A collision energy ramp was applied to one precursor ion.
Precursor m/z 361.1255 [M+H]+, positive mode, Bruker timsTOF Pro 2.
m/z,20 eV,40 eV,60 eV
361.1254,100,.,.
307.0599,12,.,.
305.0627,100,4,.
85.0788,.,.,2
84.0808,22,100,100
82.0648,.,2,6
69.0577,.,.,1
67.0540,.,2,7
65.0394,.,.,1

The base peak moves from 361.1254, C15H25N2O4S2+, at the lowest energy to 84.0808, C5H10N+, at the highest.
{"formula": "C15H24N2O4S2", "smiles": "COC(=O)c1ccc(S(=O)(=O)NC2CCN(C(C)(C)C)CC2)s1", "name": "methyl 5-[(1-tert-butylpiperidin-4-yl)sulfamoyl]thiophene-2-carboxylate"}
